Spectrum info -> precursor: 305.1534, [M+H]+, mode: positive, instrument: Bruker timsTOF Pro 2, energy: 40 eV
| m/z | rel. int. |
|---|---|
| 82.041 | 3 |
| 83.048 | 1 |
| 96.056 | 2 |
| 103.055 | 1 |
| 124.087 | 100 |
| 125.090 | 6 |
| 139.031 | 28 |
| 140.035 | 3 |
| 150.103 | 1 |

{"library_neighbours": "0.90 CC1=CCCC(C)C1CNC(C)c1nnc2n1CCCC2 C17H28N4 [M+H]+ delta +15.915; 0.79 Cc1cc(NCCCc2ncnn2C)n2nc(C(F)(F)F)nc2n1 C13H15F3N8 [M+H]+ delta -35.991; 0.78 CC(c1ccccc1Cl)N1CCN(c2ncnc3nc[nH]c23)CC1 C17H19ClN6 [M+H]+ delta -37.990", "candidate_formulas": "C16H21ClN4 (+2.1 ppm), C8H19F3N6O3 (-3.1 ppm), C18H21FO3 (-4.4 ppm); 29 CHNOPSFCl formulas within 10 ppm", "formula": "C16H21ClN4", "precursor_ion": "C16H22ClN4+", "fragments": "139.031 C8H8Cl+, 124.087 C6H10N3+, 82.041 C3H4N3+", "smiles": "Cc1ccc(CNC(C)c2nnc3n2CCCC3)cc1Cl"}
